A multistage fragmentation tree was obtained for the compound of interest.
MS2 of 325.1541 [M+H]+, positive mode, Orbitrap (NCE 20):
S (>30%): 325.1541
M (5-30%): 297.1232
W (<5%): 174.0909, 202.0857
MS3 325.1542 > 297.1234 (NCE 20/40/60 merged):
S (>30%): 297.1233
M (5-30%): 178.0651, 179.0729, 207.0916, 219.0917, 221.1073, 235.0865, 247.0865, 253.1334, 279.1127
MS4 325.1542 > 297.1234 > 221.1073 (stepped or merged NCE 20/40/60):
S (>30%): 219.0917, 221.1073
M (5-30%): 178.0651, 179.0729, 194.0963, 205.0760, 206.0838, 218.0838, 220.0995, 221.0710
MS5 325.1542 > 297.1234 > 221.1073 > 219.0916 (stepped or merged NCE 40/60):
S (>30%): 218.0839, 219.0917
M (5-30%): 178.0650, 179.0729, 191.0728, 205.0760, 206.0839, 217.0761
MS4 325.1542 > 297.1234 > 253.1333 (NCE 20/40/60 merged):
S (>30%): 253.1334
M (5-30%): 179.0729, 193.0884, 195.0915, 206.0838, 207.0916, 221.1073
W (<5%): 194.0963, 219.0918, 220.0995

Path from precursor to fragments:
C19H21N2O3+ -(C2H4)-> C17H17N2O3+ -(C2H4O3)-> C15H13N2+ -(H2)-> C15H11N2+
C19H21N2O3+ -(C2H4)-> C17H17N2O3+ -(CO2)-> C16H17N2O+
Formula: C19H20N2O3
Smiles: CCOC(=O)c1cnc2c(ccc3ccccc32)c1NCCOC
